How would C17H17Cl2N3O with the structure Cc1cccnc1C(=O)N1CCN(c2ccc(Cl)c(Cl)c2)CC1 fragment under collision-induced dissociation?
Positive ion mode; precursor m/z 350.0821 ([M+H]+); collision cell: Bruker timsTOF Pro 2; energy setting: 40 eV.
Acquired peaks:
92.0500 999
110.0603 23
119.0609 141
120.0448 92
163.0873 156
189.1027 30
307.0409 38
Ion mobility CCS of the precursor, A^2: 170.6
